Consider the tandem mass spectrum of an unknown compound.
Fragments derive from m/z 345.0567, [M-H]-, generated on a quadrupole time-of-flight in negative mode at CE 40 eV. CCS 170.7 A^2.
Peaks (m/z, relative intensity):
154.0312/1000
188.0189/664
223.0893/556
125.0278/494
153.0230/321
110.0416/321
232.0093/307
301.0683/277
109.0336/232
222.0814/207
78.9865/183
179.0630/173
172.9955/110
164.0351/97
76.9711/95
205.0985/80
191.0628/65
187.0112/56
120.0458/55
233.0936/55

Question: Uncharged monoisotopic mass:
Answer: 346.0635
Question: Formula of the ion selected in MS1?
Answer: C13H14FN2O6S-
Question: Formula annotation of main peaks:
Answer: 301.0683 C12H14FN2O4S-, 223.0893 C11H12FN2O2-, 222.0814 C11H11FN2O2-, 188.0189 C7H7FNO2S-, 179.0630 C9H8FN2O-, 172.9955 C6H4FNO2S-, 110.0416 C6H5FN-, 78.9865 CH3O2S-
Question: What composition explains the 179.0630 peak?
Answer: C9H8FN2O-
Question: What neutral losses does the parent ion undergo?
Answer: CO2 (carbon dioxide) to 301.0683
Question: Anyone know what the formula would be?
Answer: C13H15FN2O6S
Question: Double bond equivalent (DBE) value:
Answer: 7
Question: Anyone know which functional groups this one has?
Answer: carboxylic acid, amide, aniline nitrogen, sulfonamide, benzene ring, morpholine, aryl fluoride
Question: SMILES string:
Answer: CS(=O)(=O)Nc1cc(C(=O)N2CCOCC2C(=O)O)ccc1F
